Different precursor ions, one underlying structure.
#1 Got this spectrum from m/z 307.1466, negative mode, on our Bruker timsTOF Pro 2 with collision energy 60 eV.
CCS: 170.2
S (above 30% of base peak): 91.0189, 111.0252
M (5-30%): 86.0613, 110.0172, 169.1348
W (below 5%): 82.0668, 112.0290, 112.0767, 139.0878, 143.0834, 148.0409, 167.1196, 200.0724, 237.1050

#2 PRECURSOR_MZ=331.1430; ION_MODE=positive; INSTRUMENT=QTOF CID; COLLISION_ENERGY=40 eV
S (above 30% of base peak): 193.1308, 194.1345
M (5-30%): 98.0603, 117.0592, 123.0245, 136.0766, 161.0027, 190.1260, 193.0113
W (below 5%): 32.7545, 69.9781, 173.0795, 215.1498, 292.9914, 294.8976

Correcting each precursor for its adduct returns 308.1539 from 307.1466 as [M-H]-; 308.1538 from 331.1430 as [M+Na]+.
formula	C16H21FN2O3
fragments	from the [M-H]- precursor, 169.1348 C9H17N2O-, 111.0252 C6H4FO-, 110.0172 C6H3FO-, 91.0189 C6H3O-, 86.0613 C4H8NO-
smiles	CC(C)C(=O)NC1CCCN(C(=O)c2c(O)cccc2F)C1
name	N-[1-(2-fluoro-6-hydroxybenzoyl)piperidin-3-yl]-2-methylpropanamide
